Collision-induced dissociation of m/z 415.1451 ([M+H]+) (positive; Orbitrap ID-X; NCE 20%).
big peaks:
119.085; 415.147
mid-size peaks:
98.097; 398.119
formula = C17H20F6N2O3
fragments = 398.119 C17H18F6NO3+, 98.097 C6H12N+
neutral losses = H3N (ammonia) to 398.119
class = Benzene and substituted derivatives / Benzoic acids and derivatives
groups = amide, secondary amine, benzene ring, piperidine, trifluoromethyl
smiles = O=C(NCC1CCCCN1)c1cc(OCC(F)(F)F)ccc1OCC(F)(F)F
name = flecainide
